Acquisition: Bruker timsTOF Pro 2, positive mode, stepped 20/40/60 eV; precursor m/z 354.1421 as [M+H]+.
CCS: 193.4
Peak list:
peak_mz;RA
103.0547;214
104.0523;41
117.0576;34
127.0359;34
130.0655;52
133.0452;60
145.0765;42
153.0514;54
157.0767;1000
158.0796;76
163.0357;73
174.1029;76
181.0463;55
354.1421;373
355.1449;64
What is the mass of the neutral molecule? 353.1340
Parent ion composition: C20H18F2N3O+
Base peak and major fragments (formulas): 181.0463 C10H7F2O+, 174.1029 C10H12N3+, 163.0357 C10H5F2+, 153.0514 C9H7F2+, 145.0765 C9H9N2+, 133.0452 C9H6F+, 127.0359 C7H5F2+, 103.0547 C8H7+
Any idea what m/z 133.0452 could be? C9H6F+
From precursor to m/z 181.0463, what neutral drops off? C10H11N3
Based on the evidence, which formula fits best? C20H17F2N3O
Q: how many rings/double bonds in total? 13
Detected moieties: amide, benzene ring, imidazole, aryl fluoride
Annotation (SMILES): O=C(NCc1ncc(-c2ccccc2)[nH]1)C1CC1c1ccc(F)c(F)c1
